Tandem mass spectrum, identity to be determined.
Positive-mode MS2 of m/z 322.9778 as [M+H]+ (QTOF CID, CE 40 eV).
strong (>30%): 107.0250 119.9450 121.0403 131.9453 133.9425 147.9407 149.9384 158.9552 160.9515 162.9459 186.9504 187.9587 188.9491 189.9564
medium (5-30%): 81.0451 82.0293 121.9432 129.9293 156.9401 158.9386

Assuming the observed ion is [M+H]+, M is 322.9778 - 1.0073 = 321.9705 Da.
The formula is C11H7BrN4O3 (+1.2 ppm, RDBE 10).
Formulas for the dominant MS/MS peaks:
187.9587 C5H5BrN2O+, loss of C6H3N2O2
186.9504 C5H4BrN2O+, loss of C6H4N2O2
158.9552 C4H4BrN2+, loss of C7H4N2O3
156.9401 C4H2BrN2+, loss of C7H6N2O3
121.0403 C6H5N2O+, loss of C5H3BrN2O2
107.0250 C5H3N2O+, loss of C6H5BrN2O2
81.0451 C4H5N2+, loss of C7H3BrN2O3
We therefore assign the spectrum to O=c1c(Br)cncn1Cc1nc(-c2ccco2)no1, a compound of formula C11H7BrN4O3.
